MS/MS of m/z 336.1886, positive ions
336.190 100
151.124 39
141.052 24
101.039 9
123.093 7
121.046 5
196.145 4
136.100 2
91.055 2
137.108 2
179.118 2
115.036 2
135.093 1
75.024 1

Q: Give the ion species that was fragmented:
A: [M+H]+
Q: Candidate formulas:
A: C18H23F2N3O (+1.2 ppm), C18H26FN3S (-5.4 ppm), C12H25F4N3O3 (-5.6 ppm); 28 CHNOPSFCl formulas within 10 ppm
Q: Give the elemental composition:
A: C18H23F2N3O
Q: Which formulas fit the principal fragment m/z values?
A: 196.145 C10H18N3O+, 141.052 C8H7F2+
Q: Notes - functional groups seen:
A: amide; benzene ring; pyrazole; aryl fluoride
Q: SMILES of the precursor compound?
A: CCc1nn(C)c(CC)c1CC(=O)NC(C)c1cccc(F)c1F
Q: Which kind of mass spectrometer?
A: Bruker timsTOF Pro 2
Q: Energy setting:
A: 20/40/60 eV combined
Q: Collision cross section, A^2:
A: 181.0
